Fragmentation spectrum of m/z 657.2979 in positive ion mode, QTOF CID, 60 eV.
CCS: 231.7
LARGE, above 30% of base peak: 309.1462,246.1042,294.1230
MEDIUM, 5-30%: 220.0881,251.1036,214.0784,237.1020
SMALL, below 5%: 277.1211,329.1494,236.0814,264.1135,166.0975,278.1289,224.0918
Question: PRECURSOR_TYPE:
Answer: [2M+H]+
Question: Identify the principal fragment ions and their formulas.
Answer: 309.1462 C16H17N6O+, 246.1042 C13H13FN3O+, 220.0881 C11H11FN3O+
Question: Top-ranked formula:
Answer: C16H17FN6O
Question: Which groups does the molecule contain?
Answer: methoxy; aniline nitrogen; benzene ring; pyrrolidine; pyrimidine; aryl fluoride
Question: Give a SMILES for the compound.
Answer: COC1CC(c2nncn2C)N(c2ncnc3cccc(F)c23)C1
